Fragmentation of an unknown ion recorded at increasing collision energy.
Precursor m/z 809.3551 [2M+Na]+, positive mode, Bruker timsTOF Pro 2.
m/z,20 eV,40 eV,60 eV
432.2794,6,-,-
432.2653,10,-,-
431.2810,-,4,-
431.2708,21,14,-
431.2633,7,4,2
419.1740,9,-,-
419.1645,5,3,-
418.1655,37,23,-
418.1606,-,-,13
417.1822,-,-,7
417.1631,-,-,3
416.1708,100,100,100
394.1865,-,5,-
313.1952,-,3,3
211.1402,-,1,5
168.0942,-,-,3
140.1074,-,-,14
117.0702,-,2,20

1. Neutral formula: C20H28ClN3O3
2. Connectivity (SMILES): CCN(CC)C(=O)c1ccc(NC(=O)C(C(C)C)N2CCCC2=O)cc1Cl
3. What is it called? 2-chloro-N,N-diethyl-4-[3-methyl-2-(2-oxopyrrolidin-1-yl)butanamido]benzamide
